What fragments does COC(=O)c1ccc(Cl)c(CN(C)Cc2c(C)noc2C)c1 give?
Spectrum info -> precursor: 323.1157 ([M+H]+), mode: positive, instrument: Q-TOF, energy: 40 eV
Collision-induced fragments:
68.0498  100%, 110.0609  92%, 125.0160  2%, 153.0112  11%, 183.0216  67%, 212.0478  2%, 214.0632  2%
Ion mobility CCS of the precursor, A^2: 175.1
